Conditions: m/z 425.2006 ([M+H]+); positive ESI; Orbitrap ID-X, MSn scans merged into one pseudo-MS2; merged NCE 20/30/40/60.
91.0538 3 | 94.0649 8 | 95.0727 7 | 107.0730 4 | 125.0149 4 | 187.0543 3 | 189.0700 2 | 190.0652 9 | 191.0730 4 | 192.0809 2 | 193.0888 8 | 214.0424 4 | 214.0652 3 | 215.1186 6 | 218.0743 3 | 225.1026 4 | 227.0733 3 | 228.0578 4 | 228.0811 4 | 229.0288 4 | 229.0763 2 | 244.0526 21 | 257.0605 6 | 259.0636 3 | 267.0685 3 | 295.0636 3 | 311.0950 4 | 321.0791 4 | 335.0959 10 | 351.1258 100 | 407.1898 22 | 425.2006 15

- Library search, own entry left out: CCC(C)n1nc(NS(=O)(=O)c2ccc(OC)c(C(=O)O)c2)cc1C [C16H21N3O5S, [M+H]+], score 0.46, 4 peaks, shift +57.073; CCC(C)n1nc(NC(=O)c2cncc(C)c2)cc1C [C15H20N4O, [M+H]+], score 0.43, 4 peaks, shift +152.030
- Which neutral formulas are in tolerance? C15H32N6O4S2 (+1.6 ppm), C18H31F3N4S2 (-2.1 ppm), C25H29ClN2O2 (+3.7 ppm); 69 CHNOPSFCl formulas within 5 ppm
- From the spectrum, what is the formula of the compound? C25H29ClN2O2
- In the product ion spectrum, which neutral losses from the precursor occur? H2O (water) to 407.1898
- Substance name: Cav 2.2 blocker 1
- What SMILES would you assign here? COc1ccccc1-n1nc(C2CC(C)(C)OC(C)(C)C2)cc1-c1ccc(Cl)cc1
